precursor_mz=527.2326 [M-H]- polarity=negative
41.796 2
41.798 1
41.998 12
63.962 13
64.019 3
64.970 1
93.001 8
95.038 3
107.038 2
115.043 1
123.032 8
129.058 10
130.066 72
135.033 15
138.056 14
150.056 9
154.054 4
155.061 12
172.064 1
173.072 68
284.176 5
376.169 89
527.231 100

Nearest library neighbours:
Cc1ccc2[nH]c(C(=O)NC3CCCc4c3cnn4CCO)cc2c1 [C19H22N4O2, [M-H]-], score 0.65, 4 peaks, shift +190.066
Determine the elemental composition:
C27H36N4O5S
Lost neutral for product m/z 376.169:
C8H9NO2
Characteristic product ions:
41.998 = cyanate
Any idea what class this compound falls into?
Indolecarboxylic acids and derivatives
Moieties:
amide, methoxy, sulfonamide, benzene ring, pyridine, indole, piperidine
Inferred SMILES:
CCS(=O)(=O)N1CCC(C(C)n2c(C)c(C(=O)NCc3c(OC)cc(C)[nH]c3=O)c3ccccc32)CC1
Instrument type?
Orbitrap ID-X, MSn scans merged into one pseudo-MS2
Energy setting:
merged NCE 20/30/40/60
